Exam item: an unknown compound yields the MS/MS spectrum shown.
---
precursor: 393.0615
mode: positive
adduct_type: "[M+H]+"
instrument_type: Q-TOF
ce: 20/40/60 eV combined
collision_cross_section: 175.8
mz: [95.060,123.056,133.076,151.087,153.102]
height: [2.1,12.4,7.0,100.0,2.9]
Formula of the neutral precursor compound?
C18H18BrFN2O2
Structural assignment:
CC(CC(=O)N1CCCc2cc[nH]c(=O)c21)c1ccc(F)c(Br)c1
Library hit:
1-[3-(3-bromo-4-fluorophenyl)butanoyl]-1,2,3,4,7,8-hexahydro-1,7-naphthyridin-8-one
